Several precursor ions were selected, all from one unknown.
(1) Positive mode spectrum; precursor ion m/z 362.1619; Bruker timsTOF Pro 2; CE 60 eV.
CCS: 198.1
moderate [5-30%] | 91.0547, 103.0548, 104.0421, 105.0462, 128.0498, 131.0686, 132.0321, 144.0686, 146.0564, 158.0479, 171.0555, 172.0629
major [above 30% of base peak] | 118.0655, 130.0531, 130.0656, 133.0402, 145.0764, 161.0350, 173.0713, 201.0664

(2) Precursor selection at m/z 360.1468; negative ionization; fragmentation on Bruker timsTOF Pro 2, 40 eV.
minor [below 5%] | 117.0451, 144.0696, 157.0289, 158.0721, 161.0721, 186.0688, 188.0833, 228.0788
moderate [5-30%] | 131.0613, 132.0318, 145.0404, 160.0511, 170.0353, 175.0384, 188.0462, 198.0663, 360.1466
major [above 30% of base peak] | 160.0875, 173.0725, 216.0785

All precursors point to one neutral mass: 361.1546 from 362.1619 as [M+H]+; 361.1541 from 360.1468 as [M-H]-.
- Which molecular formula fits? C20H19N5O2
- Exercise: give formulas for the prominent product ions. from the [M+H]+ precursor, 201.0664 C11H9N2O2+; 173.0713 C10H9N2O+; 161.0350 C8H5N2O2+; 145.0764 C9H9N2+; 133.0402 C7H5N2O+
- What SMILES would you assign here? Cc1ccc2[nH]c(CNC(=O)c3ccc4c(c3)[nH]c(=O)n4C3CC3)nc2c1
